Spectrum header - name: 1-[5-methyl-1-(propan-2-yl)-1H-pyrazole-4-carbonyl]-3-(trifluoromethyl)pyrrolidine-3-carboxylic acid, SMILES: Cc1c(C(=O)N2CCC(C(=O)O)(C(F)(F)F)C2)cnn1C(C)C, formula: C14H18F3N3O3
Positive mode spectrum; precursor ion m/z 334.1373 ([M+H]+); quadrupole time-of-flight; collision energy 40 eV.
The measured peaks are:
strong (>30%): 109.0399 [C5H5N2O+]
medium (5-30%): 138.0533 [C5H7F3N+] 146.0419 151.0873 166.0479 [C6H7F3NO+] 184.0588 [C6H9F3NO2+] 292.0911 [C11H13F3N3O3+]
weak (<5%): 83.0608 [C4H7N2+] 118.0465 [C5H6F2N+] 210.0381 [C7H7F3NO3+]
Collision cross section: 173.5
